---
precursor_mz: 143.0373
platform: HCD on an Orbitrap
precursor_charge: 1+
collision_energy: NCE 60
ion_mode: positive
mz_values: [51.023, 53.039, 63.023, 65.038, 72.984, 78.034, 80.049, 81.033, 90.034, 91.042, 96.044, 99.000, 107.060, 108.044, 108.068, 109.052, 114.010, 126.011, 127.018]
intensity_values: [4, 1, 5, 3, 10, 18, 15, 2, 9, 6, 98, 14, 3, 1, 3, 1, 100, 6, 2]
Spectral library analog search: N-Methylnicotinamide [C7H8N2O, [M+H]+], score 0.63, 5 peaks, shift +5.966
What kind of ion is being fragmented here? [M+H]+
Neutral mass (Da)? 142.0298
Deduce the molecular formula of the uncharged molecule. C6H7ClN2
Major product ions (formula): 114.010 C5H5ClN+, 80.049 C5H6N+, 78.034 C5H4N+
Double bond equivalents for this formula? 4
Deduced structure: NCc1ccnc(Cl)c1
